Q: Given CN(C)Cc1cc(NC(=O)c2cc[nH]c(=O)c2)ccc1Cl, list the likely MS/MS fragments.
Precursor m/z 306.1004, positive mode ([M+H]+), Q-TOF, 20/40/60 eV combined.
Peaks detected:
strong (>30%): 306.1012 [C15H17ClN3O2+] 261.0432 [C13H10ClN2O2+] 232.0168 [C12H7ClNO2+]
medium (5-30%): 122.0242 [C6H4NO2+] 94.0295 [C5H4NO+] 198.0784 233.0351 197.0714 [C12H9N2O+] 216.0245 176.0265 226.0739 169.0749 206.0373 225.0665 [C13H9N2O2+]
